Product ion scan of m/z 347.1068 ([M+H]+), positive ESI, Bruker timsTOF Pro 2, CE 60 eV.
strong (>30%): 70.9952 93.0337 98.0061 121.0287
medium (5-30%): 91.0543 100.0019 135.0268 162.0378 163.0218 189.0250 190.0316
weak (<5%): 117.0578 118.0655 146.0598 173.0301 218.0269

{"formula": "C17H18N2O4S", "precursor_ion": "C17H19N2O4S+", "fragments": "218.0269 C11H8NO2S+, 190.0316 C10H8NOS+, 189.0250 C10H7NOS+, 162.0378 C9H8NS+, 121.0287 C7H5O2+, 98.0061 C4H4NS+, 93.0337 C6H5O+, 91.0543 C7H7+", "smiles": "CC1(C(=O)O)CCN(C(=O)c2cccc(OCc3cscn3)c2)C1"}
